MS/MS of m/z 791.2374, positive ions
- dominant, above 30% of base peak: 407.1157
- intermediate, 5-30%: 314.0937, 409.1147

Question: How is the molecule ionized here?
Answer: [2M+Na]+
Question: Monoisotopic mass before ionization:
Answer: 384.1256
Question: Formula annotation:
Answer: C19H20N4O3S
Question: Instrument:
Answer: Bruker timsTOF Pro 2
Question: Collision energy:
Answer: 20/40/60 eV combined
Question: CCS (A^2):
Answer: 259.0
